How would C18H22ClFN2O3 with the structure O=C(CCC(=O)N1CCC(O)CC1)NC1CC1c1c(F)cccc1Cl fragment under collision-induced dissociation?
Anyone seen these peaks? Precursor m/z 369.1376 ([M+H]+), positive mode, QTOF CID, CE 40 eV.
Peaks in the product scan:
strong (>30%): 184.098 [C9H14NO3+]
medium (5-30%): 84.082 [C5H10N+] 102.092 [C5H12NO+] 133.046 [C9H6F+] 134.053 [C9H7F+] 156.103 [C8H14NO2+] 169.023 [C9H7ClF+]
weak (<5%): 100.040 [C4H6NO2+] 166.087 186.049 [C9H10ClFN+] 268.055 [C13H12ClFNO2+]
